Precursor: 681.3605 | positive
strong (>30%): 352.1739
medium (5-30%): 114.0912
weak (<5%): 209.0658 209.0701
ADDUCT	[2M+Na]+
FORMULA	C17H23N5O2
FRAGMENTS	352.1739 C17H23N5NaO2+, 114.0912 C6H12NO+
SMILES	Cc1cccc(C)c1NC(=O)c1cn(CCN2CCOCC2)nn1
INSTRUMENT	Bruker timsTOF Pro 2
COLLISION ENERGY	stepped 20/40/60 eV
CCS	269.6
